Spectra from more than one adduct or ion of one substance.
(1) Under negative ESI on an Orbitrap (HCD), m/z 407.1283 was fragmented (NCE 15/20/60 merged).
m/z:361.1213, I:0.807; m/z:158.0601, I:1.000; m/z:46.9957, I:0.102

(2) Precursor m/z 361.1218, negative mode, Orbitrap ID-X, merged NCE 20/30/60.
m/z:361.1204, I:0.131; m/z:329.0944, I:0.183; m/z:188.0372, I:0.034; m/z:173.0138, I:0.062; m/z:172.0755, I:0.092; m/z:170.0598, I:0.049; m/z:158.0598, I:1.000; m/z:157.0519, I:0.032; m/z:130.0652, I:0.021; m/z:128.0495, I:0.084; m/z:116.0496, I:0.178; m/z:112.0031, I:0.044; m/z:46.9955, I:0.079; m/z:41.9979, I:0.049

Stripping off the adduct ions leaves 362.1301 from 407.1283 as [M+HCOO]-; 362.1291 from 361.1218 as [M-H]-.
Molecular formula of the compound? C18H22N2O4S
Which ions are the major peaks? from the [M-H]- precursor, 329.0944 C17H17N2O3S-, 172.0755 C11H10NO-, 158.0598 C10H8NO-, 128.0495 C9H6N-, 116.0496 C8H6N-
Identify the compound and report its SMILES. S(C)CCC(NC(=O)Cn1cc(C(C)=O)c2ccccc21)C(=O)OC
